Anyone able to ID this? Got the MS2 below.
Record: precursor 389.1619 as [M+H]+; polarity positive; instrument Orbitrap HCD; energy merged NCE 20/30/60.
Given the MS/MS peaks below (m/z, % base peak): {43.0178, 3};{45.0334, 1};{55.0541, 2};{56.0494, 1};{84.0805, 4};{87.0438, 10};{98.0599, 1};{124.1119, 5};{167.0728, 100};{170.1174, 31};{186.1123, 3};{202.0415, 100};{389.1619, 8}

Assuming [M+H]+, what neutral mass results? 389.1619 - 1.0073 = 388.1546 Da.
Taking C21H25ClN2O3 from the 58 candidates at 5 ppm (-1.9 ppm error, RDBE 10).
Breaking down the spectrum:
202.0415 C12H9ClN+, loss of C9H17NO3
170.1174 C9H16NO2+, loss of C12H10ClNO
167.0728 C12H9N+, loss of C9H17ClNO3
124.1119 C8H14N+, loss of C13H12ClNO3
87.0438 C4H7O2+, loss of C17H19ClN2O
84.0805 C5H10N+, loss of C16H16ClNO3; tetrahydropyridinium (piperidine type)
Substructure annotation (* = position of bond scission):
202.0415 *C(c1ccc(Cl)cc1)c1ccccn1
170.1174 *C1CCN(CCCC(=O)O)CC1
167.0728 *c1ccc(C(*)c2ccccn2)cc1
124.1119 *CCCN1CCC(*)CC1
Top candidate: Bepotastine, C21H25ClN2O3, SMILES c1(Cl)ccc(C(OC2CCN(CCCC(=O)O)CC2)c2ccccn2)cc1
